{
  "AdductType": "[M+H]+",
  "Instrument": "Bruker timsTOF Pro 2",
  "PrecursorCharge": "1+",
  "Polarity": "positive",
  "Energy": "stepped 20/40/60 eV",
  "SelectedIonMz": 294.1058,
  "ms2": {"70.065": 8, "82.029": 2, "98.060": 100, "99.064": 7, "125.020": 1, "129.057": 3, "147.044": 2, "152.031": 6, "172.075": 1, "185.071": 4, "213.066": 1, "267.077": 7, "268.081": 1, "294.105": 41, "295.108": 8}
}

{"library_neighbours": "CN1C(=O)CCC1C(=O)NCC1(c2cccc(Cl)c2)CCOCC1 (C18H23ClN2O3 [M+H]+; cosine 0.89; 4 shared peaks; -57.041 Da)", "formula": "C14H13F2N3O2", "precursor_ion": "C14H14F2N3O2+", "fragments": "185.071 C11H9N2O+; 152.031 C8H4F2N+; 98.060 C5H8NO+; 70.065 C4H8N+", "groups": "amide; lactam; nitrile; benzene ring; aryl fluoride", "smiles": "N#Cc1c(F)cc(CNC(=O)C2CCCC(=O)N2)cc1F"}
